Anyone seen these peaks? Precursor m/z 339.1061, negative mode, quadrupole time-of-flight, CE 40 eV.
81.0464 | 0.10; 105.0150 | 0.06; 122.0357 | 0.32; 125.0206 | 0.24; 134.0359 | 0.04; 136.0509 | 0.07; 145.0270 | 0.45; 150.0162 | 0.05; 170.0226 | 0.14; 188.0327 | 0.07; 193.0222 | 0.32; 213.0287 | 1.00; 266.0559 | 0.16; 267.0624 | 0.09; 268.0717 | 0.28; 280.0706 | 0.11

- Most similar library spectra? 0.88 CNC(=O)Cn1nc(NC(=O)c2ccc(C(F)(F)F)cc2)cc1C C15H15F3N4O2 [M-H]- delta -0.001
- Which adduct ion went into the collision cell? [M-H]-
- Formula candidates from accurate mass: C15H15F3N4O2 (-3.9 ppm), C10H13FN10O3 (-6.6 ppm), C14H20ClF3N2O2 (-9.3 ppm); 77 CHNOPSFCl formulas within 10 ppm
- Identify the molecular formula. C15H15F3N4O2
- Peak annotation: 280.0706 C13H9F3N3O-; 268.0717 C12H9F3N3O-; 266.0559 C12H7F3N3O-; 170.0226 C8H3F3N-; 145.0270 C7H4F3-; 136.0509 C6H6N3O-; 125.0206 C7H3F2-; 122.0357 C5H4N3O-
- Identify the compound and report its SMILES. n1c(NC(=O)c2ccc(C(F)F)c(F)c2)cc(C)n1CC(=O)NC
